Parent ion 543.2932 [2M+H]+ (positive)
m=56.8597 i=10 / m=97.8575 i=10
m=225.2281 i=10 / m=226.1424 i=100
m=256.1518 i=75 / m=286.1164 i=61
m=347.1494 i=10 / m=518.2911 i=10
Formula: C13H21NO5
Smiles: O=C(NCC1(C(=O)O)CCOCC1)C1CCCCO1
Instrument: Bruker timsTOF Pro 2
Collision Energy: 40 eV
Ccs: 225.0
